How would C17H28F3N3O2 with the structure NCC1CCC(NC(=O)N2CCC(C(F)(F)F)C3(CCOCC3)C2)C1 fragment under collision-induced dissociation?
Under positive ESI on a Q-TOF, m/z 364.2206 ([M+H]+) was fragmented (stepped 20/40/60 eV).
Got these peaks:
s (30-100%) | 224.1266 [C10H17F3NO+]; 364.2218 [C17H29F3N3O2+]
m (5-30%) | 81.0708 [C6H9+]; 141.1031 [C7H13N2O+]; 178.0846 [C8H11F3N+]; 250.1058 [C11H15F3NO2+]; 267.1324 [C11H18F3N2O2+]; 347.1949 [C17H26F3N2O2+]
